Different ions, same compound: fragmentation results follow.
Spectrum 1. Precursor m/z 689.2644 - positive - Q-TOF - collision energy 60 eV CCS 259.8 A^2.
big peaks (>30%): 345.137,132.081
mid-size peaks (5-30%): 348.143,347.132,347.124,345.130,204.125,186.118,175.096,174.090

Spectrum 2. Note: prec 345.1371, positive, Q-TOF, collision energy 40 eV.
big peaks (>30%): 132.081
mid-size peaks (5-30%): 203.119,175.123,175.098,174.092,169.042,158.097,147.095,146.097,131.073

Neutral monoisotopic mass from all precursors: 344.1286 from 689.2644 as [2M+H]+; 344.1298 from 345.1371 as [M+H]+.
1. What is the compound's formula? C19H21ClN2O2
2. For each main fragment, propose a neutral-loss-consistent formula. from the [M+H]+ precursor, 203.119 C12H15N2O+; 169.042 C9H10ClO+; 146.097 C10H12N+; 132.081 C9H10N+; 131.073 C9H9N+
3. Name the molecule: 2-(4-chloro-3-methylphenoxy)-N-(1,2,3,4-tetrahydroisoquinolin-8-yl)propanamide
4. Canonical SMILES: Cc1cc(OC(C)C(=O)Nc2cccc3c2CNCC3)ccc1Cl
